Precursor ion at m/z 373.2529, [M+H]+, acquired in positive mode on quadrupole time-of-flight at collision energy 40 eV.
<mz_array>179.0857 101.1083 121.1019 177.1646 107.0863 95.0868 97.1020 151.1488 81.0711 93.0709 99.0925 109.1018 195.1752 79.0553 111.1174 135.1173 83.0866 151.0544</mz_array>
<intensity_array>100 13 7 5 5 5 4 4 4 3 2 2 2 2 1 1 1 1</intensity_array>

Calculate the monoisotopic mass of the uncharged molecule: 372.2447. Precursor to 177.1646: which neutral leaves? C6H16N2O3S. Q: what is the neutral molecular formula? C19H36N2O3S. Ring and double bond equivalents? 3. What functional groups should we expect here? amide; sulfonamide. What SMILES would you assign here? CCC(C)(C)C1CCC(CC(=O)N2CCCN(S(C)(=O)=O)CC2)CC1. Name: 1-(4-methanesulfonyl-1,4-diazepan-1-yl)-2-[4-(2-methylbutan-2-yl)cyclohexyl]ethan-1-one.
